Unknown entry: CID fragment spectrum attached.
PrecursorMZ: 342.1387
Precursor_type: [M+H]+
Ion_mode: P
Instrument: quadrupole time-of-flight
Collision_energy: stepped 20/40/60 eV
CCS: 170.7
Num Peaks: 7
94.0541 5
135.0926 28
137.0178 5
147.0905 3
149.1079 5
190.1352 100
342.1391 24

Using [M+H]+, the arithmetic 342.1387 - 1.0073 gives 341.1314 Da for M.
formula_candidates=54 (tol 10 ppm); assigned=C17H19N5OS; error=+1.1 ppm; rdbe=11
Fragment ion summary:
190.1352 C11H16N3+, loss of C6H4N2OS
149.1079 C9H13N2+, loss of C8H7N3OS
147.0905 C9H11N2+, loss of C8H9N3OS
137.0178 C6H5N2S+, loss of C11H15N3O
135.0926 C8H11N2+, loss of C9H9N3OS
94.0541 C5H6N2+, loss of C12H14N3OS
Annotation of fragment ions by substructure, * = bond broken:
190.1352 *C(C)N1CCc2c(ncn2C2CC2)C1
149.1079 *CCc1c(C*)ncn1C1CC1
147.0905 *CCc1c(C*)ncn1C1CC1
Output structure CC(c1nc(-c2cccs2)no1)N1CCc2c(ncn2C2CC2)C1, formula C17H19N5OS.
